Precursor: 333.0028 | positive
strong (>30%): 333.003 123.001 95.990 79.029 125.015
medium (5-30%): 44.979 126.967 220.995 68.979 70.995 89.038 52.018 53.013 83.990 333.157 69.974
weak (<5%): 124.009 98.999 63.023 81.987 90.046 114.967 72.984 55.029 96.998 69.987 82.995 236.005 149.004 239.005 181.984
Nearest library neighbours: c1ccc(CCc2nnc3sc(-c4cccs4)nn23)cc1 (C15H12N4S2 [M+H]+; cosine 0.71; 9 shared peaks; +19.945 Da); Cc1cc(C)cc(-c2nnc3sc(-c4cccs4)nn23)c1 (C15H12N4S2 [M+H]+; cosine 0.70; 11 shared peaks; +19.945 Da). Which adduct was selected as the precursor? [M+H]+. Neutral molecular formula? C14H9ClN4S2. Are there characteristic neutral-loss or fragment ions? 125.015 = chlorobenzyl. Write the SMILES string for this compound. Clc1ccc(Cc2nnc3sc(-c4cccs4)nn23)cc1. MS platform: Orbitrap ID-X, MSn scans merged into one pseudo-MS2. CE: merged NCE 20/40/45/60.
